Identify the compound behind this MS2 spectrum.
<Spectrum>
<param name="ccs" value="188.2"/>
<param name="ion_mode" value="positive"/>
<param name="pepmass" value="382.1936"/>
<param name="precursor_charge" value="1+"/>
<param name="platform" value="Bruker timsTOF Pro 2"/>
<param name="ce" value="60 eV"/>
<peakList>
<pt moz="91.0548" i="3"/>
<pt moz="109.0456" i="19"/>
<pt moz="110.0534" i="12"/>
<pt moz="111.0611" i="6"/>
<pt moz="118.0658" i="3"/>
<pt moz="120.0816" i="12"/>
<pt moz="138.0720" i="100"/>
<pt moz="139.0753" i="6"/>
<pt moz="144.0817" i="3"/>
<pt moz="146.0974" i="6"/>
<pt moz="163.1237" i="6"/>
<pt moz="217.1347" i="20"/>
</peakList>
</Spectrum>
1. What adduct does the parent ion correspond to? [M+H]+
2. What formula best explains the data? C22H24FN3O2
3. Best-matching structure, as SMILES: Cc1cc(N2CC(C(=O)N3CCC(c4ccncc4)CC3)CC2=O)ccc1F
